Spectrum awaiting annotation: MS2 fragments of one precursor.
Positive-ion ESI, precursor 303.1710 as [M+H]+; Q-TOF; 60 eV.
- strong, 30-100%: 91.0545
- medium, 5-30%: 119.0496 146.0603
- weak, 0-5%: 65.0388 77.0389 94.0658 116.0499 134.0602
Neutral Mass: 302.1630
Precursor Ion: C17H23N2O3+
Formula: C17H22N2O3
Rdbe: 8
Smiles: C1CN(C(=O)c2ccccc2COC)CCC12CNC(=O)C2
